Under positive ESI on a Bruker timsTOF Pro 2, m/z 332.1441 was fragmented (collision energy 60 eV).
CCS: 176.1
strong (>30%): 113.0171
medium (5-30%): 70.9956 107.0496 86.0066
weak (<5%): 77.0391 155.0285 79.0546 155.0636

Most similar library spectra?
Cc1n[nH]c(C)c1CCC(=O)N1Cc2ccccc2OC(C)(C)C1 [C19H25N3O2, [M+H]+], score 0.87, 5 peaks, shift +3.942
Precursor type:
[M+H]+
Identify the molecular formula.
C17H21N3O2S
Identify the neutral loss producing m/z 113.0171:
C13H17NO2
Give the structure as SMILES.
s1cc(CN2Cc3ccccc3OC(C)(C)C2)nc1NC(C)=O
Structure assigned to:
N-{4-[(2,2-dimethyl-2,3,4,5-tetrahydro-1,4-benzoxazepin-4-yl)methyl]-1,3-thiazol-2-yl}acetamide
